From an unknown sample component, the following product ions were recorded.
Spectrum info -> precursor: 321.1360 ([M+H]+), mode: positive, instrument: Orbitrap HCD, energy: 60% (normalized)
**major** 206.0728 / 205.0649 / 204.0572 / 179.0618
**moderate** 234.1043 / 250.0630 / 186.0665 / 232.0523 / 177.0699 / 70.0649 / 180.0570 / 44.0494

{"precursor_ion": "C15H18FN4O3+", "fragments": "206.0728 C10H9FN3O+; 204.0572 C10H7FN3O+; 179.0618 C9H8FN2O+", "formula": "C15H17FN4O3", "name": "enoxacin", "smiles": "CCn1cc(C(=O)O)c(=O)c2cc(F)c(N3CCNCC3)nc21"}
